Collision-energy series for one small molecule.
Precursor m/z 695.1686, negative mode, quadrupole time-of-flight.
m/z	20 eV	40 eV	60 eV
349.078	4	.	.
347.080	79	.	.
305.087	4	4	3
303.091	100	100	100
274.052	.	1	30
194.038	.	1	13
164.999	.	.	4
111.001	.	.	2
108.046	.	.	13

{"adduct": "[2M-H]-", "formula": "C17H17ClN2O4", "smiles": "Cn1cc(C(=O)NC(CC)(C(=O)O)c2ccc(Cl)cc2)ccc1=O"}
